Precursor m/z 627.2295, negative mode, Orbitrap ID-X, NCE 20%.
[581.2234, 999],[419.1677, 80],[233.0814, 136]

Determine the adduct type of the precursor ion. [M+HCOO]-
Computed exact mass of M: 582.2312
Formula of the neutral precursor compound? C28H38O13
Best-matching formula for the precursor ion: C29H39O15-
Key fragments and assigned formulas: 581.2234 C28H37O13-; 233.0814 C13H13O4-
What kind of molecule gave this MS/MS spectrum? Lignans, neolignans and related compounds / Lignan glycosides
Structure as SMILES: c1(OC)c(O)c(OC)cc2c1C(c1cc(OC)c(O)c(OC)c1)C(CO)C(COC1OC(CO)C(O)C(O)C1O)C2
